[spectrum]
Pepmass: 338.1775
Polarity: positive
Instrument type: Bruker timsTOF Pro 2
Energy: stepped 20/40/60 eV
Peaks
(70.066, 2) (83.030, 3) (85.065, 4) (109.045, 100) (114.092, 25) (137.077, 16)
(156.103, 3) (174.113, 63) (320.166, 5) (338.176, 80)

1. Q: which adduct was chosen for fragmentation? [M+H]+
2. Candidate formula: C18H24FNO4
3. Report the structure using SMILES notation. C1CCOC1CN(CCC(=O)O)C(=O)C(C)Cc1ccccc1F
